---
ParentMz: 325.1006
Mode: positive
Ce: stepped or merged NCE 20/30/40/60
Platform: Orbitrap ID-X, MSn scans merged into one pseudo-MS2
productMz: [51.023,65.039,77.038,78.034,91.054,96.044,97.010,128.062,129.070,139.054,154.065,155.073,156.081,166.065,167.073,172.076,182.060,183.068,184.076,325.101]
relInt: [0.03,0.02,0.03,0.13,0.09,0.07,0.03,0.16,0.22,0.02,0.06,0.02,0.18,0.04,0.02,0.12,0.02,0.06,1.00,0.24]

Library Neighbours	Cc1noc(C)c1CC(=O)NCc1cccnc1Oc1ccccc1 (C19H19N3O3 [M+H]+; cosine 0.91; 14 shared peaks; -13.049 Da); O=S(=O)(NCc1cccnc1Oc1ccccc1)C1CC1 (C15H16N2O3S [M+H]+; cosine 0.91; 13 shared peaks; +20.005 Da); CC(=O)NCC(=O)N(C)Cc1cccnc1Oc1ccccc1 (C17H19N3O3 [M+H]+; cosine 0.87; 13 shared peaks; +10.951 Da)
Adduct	[M+H]+
Neutral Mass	324.0932
Candidate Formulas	C12H15F3N2O5 (+0.1 ppm), C18H16N2O2S (+0.2 ppm), C12H21ClF4OS (-1.4 ppm), C13H11F3N6O (-4.1 ppm), C11H19ClFN4O2P (+4.6 ppm); 38 CHNOPSFCl formulas within 5 ppm
Formula	C18H16N2O2S
Groups	amide; benzene ring; pyridine; thiophene
Name	N-[(2-PHENOXYPYRIDIN-3-YL)METHYL]-2-(THIOPHEN-3-YL)ACETAMIDE
Smiles	O=C(Cc1ccsc1)NCc1cccnc1Oc1ccccc1
